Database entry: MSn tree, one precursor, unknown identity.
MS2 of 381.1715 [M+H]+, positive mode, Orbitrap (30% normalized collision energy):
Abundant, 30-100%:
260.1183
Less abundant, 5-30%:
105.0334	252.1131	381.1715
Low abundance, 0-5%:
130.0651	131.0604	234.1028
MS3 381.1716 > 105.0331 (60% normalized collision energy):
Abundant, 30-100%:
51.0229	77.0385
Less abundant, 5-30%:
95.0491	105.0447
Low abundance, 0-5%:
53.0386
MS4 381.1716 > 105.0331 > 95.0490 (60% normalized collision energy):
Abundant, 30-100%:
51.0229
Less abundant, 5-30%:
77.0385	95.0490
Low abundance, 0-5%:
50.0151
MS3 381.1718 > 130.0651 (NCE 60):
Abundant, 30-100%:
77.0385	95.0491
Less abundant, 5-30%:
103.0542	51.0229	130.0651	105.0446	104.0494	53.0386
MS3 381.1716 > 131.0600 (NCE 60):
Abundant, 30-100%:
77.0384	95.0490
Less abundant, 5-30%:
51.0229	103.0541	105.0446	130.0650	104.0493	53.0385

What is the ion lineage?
C24H21N4O+ -(C17H16N4)-> C7H5O+
C24H21N4O+ -(C15H13N3O)-> C9H8N+
C24H21N4O+ -(C16H14N2O)-> C8H7N2+
Formula: C24H20N4O
Smiles: O=C(NC(Cc1c[nH]c2ccccc12)c1nc2ccccc2[nH]1)c1ccccc1
